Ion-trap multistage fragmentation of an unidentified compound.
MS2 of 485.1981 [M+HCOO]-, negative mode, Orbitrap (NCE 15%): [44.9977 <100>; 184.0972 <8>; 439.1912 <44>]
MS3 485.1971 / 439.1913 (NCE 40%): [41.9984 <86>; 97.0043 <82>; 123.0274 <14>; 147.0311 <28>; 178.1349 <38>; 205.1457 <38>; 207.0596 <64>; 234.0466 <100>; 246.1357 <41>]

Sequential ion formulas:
C23H29N6O4S-, minus CH2O2 gives C22H27N6O2S-
Q: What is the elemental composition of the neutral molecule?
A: C22H28N6O2S
Q: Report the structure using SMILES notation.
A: CSc1ccc(CNC(=O)Cn2nc3c(N4CC(C)CC(C)C4)nccn3c2=O)cc1
